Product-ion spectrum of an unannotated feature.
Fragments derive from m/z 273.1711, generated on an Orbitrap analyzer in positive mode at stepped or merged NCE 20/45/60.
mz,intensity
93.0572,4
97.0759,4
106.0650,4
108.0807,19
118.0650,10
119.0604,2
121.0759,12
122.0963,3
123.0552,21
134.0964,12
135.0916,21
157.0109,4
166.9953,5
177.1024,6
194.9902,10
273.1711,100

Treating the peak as [M+H]+ leaves a neutral of 273.1711 - 1.0073 = 272.1638 Da.
Candidates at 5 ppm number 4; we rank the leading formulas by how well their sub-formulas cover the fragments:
C15H20N4O +0.4 ppm, 86%
C12H21FN4O2 -3.8 ppm, 72%
C7H22ClFN8 -0.6 ppm, 34%
C15H28S2 +2.1 ppm, 0%
Fragments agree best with C15H20N4O, which has 8 rings plus double bonds and a +0.4 ppm error.
Annotated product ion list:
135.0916 C8H11N2+, loss of C7H10N2O
134.0964 C9H12N+, loss of C6H9N3O
123.0552 C6H7N2O+, loss of C9H14N2
121.0759 C7H9N2+, loss of C8H12N2O
108.0807 C7H10N+, loss of C8H11N3O
Each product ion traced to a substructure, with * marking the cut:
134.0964 *C(C)c1ccncc1CC
123.0552 *C(=O)c1cc(C)nn1C
121.0759 *NC(C)c1ccncc1*
108.0807 *c1ccncc1CC
Solution: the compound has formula C15H20N4O and SMILES CCc1cnccc1C(C)NC(=O)c1cc(C)nn1C.
Stereochemistry: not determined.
